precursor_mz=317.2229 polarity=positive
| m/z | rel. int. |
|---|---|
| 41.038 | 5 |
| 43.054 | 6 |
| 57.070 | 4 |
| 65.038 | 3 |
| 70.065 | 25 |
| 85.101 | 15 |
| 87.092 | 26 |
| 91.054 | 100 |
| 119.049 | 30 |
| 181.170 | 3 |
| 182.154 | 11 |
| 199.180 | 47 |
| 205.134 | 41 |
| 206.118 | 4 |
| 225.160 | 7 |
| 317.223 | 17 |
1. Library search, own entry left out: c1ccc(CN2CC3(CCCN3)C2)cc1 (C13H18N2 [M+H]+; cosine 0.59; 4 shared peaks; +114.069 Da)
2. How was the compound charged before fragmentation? [M+H]+
3. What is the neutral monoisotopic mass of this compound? 316.2151
4. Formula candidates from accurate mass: C19H28N2O2 (+1.7 ppm), C16H29FN2O3 (-1.9 ppm), C9H26F2N8O2 (+3.0 ppm), C17H33O3P (-3.5 ppm), C14H29ClN6 (+4.4 ppm); 7 CHNOPSFCl formulas within 5 ppm
5. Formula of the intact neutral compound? C19H28N2O2
6. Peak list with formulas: 205.134 C12H17N2O+; 199.180 C11H23N2O+; 119.049 C8H7O+; 91.054 C7H7+; 87.092 C4H11N2+
7. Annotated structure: CC(C)CC(C)C(=O)NC1CCN(C(=O)C2C=CC=CC=C2)C1
8. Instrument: Orbitrap ID-X
9. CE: NCE 20/30/60 merged
